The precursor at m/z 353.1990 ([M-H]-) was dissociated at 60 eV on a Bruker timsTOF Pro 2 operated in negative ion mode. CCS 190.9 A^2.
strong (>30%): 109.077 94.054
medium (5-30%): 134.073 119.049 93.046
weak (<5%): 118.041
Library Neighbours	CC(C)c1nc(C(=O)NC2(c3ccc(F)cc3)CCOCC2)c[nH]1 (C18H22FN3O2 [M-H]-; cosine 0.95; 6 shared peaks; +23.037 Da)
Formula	C20H26N4O2
Rdbe	10
Smiles	CC(C)c1[nH]ncc1C(=O)NC1CCN(C(=O)CCc2ccccc2)C1
